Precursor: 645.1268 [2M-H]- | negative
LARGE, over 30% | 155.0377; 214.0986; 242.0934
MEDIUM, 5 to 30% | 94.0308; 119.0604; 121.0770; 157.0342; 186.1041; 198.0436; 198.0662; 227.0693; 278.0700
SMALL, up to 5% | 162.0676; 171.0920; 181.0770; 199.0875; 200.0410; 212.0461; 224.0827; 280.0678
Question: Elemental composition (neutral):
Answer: C14H14ClN3O4
Question: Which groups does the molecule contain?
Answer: carboxylic acid; amide; furan; pyrimidine; aryl chloride
Question: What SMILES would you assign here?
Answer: c1cc(C(=O)O)oc1CNC(=O)c1nc(C(C)C)ncc1Cl
Question: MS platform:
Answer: Bruker timsTOF Pro 2
Question: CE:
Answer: 60 eV
Question: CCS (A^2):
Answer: 243.0
